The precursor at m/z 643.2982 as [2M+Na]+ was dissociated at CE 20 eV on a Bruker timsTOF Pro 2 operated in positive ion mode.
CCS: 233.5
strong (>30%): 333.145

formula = C13H19FN6O2
